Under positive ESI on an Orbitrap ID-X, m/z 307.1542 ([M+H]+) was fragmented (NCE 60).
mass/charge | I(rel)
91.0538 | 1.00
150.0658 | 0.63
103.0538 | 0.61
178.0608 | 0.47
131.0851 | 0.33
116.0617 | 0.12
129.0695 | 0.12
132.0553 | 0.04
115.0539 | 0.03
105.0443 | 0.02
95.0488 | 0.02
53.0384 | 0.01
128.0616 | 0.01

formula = C18H18N4O
fragments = 132.0553 C7H6N3+, 131.0851 C10H11+, 129.0695 C10H9+, 116.0617 C9H8+, 103.0538 C8H7+, 91.0538 C7H7+
smiles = C1CCC1(NC(=O)c1ccnc2c1ncn2C)c1ccccc1
